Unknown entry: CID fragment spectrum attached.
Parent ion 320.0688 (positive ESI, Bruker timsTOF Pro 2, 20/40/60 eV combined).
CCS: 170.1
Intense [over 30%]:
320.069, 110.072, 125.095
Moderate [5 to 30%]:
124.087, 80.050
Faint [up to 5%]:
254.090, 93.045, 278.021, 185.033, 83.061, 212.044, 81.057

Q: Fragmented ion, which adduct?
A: [M+H]+
Q: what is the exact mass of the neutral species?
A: 319.0602
Q: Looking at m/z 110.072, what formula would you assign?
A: C5H8N3+
Q: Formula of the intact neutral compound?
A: C12H12F3N3O2S
Q: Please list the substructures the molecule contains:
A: aniline nitrogen, sulfonamide, benzene ring, pyrazole, aryl fluoride
Q: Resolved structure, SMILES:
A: CC(C)c1cc(NS(=O)(=O)c2cc(F)c(F)c(F)c2)[nH]n1
